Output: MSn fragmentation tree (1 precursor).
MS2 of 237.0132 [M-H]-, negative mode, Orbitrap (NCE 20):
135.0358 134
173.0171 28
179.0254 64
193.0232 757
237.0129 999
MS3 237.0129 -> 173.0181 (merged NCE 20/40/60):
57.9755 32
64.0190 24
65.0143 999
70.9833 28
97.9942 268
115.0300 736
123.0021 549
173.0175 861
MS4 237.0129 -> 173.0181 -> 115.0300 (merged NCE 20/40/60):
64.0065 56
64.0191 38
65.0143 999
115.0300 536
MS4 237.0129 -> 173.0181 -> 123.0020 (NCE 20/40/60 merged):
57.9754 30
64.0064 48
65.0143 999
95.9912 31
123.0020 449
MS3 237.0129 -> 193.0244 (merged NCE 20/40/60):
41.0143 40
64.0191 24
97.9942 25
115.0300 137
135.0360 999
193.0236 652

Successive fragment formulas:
C10H6FN2O2S- -(CHFO2)-> C9H5N2S- -(C2H2S)-> C7H3N2-
C10H6FN2O2S- -(CHFO2)-> C9H5N2S- -(C4H2)-> C5H3N2S-
C10H6FN2O2S- -(CO2)-> C9H6FN2S-
Q: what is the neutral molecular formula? C10H7FN2O2S
Structure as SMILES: O=C(O)c1ccc(Nc2nccs2)cc1F
